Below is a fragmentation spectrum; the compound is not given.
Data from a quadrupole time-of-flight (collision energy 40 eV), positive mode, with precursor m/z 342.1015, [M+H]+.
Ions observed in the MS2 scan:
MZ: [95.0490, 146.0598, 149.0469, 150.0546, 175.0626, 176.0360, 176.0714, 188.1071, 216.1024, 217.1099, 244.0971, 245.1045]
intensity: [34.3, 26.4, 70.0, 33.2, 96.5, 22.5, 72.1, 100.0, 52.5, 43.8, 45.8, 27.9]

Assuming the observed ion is [M+H]+, M is 342.1015 - 1.0073 = 341.0942 Da.
Taking C15H19NO6S from the 77 candidates at 10 ppm (+2.7 ppm error, RDBE 7).
Reading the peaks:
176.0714 C10H10NO2+, loss of C5H10O4S
95.0490 C6H7O+, loss of C9H13NO5S
Candidate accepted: COc1cc(NC(=O)C2(S(C)(=O)=O)CCCC2)ccc1C(=O)O, C15H19NO6S.
